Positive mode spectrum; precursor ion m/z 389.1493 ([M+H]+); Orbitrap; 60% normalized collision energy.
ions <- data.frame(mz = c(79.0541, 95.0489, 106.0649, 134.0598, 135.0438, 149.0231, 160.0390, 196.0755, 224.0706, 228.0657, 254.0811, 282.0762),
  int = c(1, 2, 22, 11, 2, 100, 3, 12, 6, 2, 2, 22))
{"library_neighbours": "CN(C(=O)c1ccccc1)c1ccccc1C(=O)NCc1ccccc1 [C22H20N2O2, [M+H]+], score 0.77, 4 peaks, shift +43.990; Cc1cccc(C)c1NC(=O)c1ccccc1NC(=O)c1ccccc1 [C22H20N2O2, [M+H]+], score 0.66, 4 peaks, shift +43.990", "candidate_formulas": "C23H20N2O4 (-0.7 ppm), C19H24F3O3P (+1.3 ppm), C18H20F4N2O3 (+2.6 ppm), C12H22F6N2O5 (-3.3 ppm); 67 CHNOPSFCl formulas within 5 ppm", "formula": "C23H20N2O4", "smiles": "c1cc(C(=O)Nc2cc(C(=O)N(C)c3ccccc3)ccc2C)cc2c1OCO2"}
